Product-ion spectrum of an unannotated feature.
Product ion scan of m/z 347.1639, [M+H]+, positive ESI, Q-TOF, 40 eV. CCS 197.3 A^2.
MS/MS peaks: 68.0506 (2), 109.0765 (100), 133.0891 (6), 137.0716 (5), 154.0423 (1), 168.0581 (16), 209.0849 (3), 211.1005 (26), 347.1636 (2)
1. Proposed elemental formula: C18H23ClN4O
2. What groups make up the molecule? amide; aniline nitrogen; benzene ring; piperazine; pyrazole; aryl chloride
3. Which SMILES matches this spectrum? C1CN(c2cccc(Cl)c2C)CCN1C(=O)Cc1c(C)n[nH]c1C
4. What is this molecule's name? 1-[4-(3-chloro-2-methylphenyl)piperazin-1-yl]-2-(3,5-dimethyl-1H-pyrazol-4-yl)ethan-1-one
